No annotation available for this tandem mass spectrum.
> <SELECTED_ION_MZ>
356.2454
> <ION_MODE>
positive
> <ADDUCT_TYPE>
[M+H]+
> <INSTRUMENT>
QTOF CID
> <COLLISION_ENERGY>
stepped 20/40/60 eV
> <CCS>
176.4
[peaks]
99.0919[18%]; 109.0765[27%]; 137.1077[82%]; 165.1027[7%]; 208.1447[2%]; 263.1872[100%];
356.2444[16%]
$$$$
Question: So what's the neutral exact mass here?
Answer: 355.2372
Question: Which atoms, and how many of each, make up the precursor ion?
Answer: C20H30N5O+
Question: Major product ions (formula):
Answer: 263.1872 C14H23N4O+, 165.1027 C9H13N2O+, 137.1077 C8H13N2+, 109.0765 C6H9N2+, 99.0919 C5H11N2+
Question: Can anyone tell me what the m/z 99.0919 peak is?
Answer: C5H11N2+
Question: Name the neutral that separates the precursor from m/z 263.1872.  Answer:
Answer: C6H7N
Question: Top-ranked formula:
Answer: C20H29N5O
Question: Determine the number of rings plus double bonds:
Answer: 9
Question: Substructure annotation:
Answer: amide; tertiary amine; pyridine; piperazine; pyrazole
Question: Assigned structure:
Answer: CCn1nc(C)c(CC(=O)N2CCN(CCc3ccncc3)CC2)c1C
